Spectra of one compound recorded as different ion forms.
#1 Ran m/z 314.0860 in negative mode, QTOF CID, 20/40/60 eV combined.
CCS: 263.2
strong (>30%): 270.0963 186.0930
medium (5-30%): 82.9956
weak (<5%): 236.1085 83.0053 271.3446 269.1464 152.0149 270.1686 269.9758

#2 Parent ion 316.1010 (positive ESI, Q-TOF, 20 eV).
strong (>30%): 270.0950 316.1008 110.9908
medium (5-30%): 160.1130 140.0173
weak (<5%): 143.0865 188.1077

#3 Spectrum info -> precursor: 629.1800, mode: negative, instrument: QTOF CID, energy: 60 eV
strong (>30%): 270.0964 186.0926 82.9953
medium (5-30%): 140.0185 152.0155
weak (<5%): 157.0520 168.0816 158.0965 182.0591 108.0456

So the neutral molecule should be 315.0933 from 314.0860 as [M-H]-, 315.0937 from 316.1010 as [M+H]+, 315.0936 from 629.1800 as [2M-H]-.
1. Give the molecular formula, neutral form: C17H17NO3S
2. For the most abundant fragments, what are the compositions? from the [M-H]- precursor, 270.0963 C16H16NOS-; 186.0930 C12H12NO-; 82.9956 C4H3S-
3. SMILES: O=C(c1cccs1)N1CCC(C(=O)O)(c2ccccc2)CC1
